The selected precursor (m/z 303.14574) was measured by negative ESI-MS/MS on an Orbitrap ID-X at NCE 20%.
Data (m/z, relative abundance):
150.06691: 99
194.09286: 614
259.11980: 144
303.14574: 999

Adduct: [M-H]-
Neutral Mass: 304.1535
Formula: C15H20N4O3
Rdbe: 8
Groups: amide; pyrazole
Smiles: Cc1noc(C)c1CNC(=O)c1n[nH]c2c1CC(C)OC2C
